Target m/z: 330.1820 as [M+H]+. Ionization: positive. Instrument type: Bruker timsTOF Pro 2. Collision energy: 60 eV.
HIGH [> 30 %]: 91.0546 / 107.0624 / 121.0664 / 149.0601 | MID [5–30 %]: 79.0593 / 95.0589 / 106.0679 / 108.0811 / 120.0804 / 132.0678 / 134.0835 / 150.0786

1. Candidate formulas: C18H23N3O3 (+2.4 ppm), C16H28NO4P (-2.6 ppm), C18H23F4N (-5.9 ppm), C13H29F2N3S2 (-7.2 ppm); 36 CHNOPSFCl formulas within 10 ppm
2. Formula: C18H23N3O3
3. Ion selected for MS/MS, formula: C18H24N3O3+
4. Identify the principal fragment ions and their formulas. 149.0601 C9H9O2+, 121.0664 C8H9O+, 107.0624 C6H7N2+
5. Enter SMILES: COc1ccc(C(=O)NCC2CCOC2c2cnn(C)c2)c(C)c1
